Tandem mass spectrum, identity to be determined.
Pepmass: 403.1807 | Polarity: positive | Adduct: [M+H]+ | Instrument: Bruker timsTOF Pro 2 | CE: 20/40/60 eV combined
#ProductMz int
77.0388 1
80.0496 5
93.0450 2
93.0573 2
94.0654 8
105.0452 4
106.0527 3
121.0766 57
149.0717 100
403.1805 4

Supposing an [M+H]+ ion, M works out to 403.1807 - 1.0073 = 402.1734 Da.
Formula: C20H26N4O3S, +2.1 ppm, RDBE 10 (one of 121 candidates at 10 ppm).
Product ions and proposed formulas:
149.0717 C8H9N2O+, loss of C12H18N2O2S
121.0766 C7H9N2+, loss of C13H18N2O3S
105.0452 C6H5N2+, loss of C14H22N2O3S
80.0496 C5H6N+, loss of C15H21N3O3S
Fragment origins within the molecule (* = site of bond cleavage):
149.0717 *C(=O)c1cnn(C)c1C1CC1
121.0766 *c1cnn(C)c1C1CC1
105.0452 *c1cnn(*)c1C1CC1
Structure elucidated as Cc1ccc(C)c(S(=O)(=O)N2CCN(C(=O)c3cnn(C)c3C3CC3)CC2)c1; its formula is C20H26N4O3S.
